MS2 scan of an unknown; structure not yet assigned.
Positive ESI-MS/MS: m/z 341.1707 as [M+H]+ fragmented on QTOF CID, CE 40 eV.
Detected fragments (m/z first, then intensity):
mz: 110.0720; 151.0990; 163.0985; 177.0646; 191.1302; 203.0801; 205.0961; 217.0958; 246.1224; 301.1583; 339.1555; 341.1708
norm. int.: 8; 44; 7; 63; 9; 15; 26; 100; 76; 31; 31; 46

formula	C15H19F3N6
groups	tertiary amine; piperidine; imidazole; pyrimidine; trifluoromethyl
smiles	FC(F)(F)c1cn(C)c(C2CCCN(Cc3nccc(N)n3)C2)n1
